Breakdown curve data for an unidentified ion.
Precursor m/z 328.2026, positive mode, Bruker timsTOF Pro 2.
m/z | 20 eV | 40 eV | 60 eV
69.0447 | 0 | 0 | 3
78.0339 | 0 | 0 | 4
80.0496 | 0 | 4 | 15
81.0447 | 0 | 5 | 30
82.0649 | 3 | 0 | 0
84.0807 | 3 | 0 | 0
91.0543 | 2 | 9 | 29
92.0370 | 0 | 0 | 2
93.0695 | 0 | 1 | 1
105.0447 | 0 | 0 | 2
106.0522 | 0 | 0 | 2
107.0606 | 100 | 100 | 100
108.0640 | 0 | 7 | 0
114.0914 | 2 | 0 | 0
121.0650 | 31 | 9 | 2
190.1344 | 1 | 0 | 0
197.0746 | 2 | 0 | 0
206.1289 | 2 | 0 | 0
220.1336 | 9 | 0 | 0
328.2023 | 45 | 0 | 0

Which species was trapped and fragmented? [M+H]+. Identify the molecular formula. C19H25N3O2. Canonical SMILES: C=Cn1cc(CN2CCC(OCc3ccccc3OC)CC2)cn1.
